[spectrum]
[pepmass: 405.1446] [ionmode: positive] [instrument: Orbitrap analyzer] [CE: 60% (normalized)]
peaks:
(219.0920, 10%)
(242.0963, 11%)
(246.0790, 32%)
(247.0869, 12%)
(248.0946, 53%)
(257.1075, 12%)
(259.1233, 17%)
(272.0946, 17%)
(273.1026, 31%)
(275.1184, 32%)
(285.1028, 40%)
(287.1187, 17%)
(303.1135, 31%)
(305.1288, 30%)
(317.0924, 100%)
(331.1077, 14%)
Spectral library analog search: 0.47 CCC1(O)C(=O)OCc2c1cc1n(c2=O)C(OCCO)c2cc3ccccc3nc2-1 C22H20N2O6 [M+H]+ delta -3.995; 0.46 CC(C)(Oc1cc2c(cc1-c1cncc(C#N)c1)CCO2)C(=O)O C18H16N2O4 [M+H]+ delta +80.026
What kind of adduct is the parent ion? [M+H]+
Based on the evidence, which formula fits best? C23H20N2O5
Q: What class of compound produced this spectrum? Alkaloids and derivatives / Camptothecins
Which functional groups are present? ester, lactone, benzene ring, pyridine
What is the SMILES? CCC(=O)OC1(CC)C(=O)OCc2c1cc1n(c2=O)Cc2cc3ccccc3nc2-1
Molecule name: Camptothecin-20-O-propionate
